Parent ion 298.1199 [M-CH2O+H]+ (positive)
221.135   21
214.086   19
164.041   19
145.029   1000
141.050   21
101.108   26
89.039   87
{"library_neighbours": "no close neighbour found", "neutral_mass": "327.1219", "candidate_formulas": "C15H14FN7O (-3.7 ppm), C17H17N3O4 (+3.9 ppm), C14H27ClFNS2 (-7.8 ppm); 50 CHNOPSFCl formulas within 10 ppm", "formula": "C17H17N3O4", "smiles": "Cc1noc(C2CC(OC)CN2C(=O)c2cc3ccccc3o2)n1", "instrument": "Bruker timsTOF Pro 2", "collision_energy": "40 eV", "ccs": "166.4"}
